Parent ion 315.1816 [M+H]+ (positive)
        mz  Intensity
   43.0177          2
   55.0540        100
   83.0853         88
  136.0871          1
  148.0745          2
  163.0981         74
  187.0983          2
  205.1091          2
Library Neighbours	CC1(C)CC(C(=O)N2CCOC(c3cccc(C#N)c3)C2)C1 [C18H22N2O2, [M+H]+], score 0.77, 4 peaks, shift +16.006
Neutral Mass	314.1743
Formula	C17H22N4O2
Smiles	Cc1cc(C)c(-c2noc(C)n2)c(NC(=O)C2CCCCC2)n1
Name	N-[4,6-DIMETHYL-3-(5-METHYL-1,2,4-OXADIAZOL-3-YL)PYRIDIN-2-YL]CYCLOHEXANECARBOXAMIDE
Instrument	Orbitrap ID-X
Collision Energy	NCE 60%
